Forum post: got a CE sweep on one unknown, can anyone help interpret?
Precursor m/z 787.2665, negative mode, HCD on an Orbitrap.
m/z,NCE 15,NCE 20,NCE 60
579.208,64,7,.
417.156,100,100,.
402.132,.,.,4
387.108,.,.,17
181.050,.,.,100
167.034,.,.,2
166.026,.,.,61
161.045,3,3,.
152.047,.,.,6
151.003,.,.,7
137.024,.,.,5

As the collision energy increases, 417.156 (C22H25O8-) gives way to 181.050 (C9H9O4-) as the dominant ion.
{"adduct": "[M+HCOO]-", "fragments": "579.208 C28H35O13-, 417.156 C22H25O8-, 181.050 C9H9O4-", "formula": "C34H46O18", "class": "Lignan glycosides", "np_class": "Shikimates and Phenylpropanoids / Lignans", "smiles": "COc1cc(C2OCC3C(c4cc(OC)c(OC5OC(CO)C(O)C(O)C5O)c(OC)c4)OCC23)cc(OC)c1OC1OC(CO)C(O)C(O)C1O", "name": "Liriodendrin"}
